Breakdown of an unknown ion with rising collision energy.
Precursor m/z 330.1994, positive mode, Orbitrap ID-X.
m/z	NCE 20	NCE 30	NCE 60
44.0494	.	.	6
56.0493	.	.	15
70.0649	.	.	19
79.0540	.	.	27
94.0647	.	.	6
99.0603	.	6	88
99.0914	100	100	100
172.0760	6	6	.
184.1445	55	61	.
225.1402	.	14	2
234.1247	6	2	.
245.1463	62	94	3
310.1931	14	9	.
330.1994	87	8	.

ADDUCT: [M+H]+
FRAGMENTS: 310.1931 C16H25FN3O2+; 245.1463 C12H19F2N2O+; 225.1402 C12H18FN2O+; 184.1445 C9H18N3O+; 99.0914 C5H11N2+; 99.0603 C6H8F+; 79.0540 C6H7+; 70.0649 C4H8N+
FORMULA: C16H25F2N3O2
NAME: N-cyclopropyl-2-[4-(3,3-difluorocyclohexanecarbonyl)piperazin-1-yl]acetamide
SMILES: O=C(CN1CCN(C(=O)C2CCCC(F)(F)C2)CC1)NC1CC1
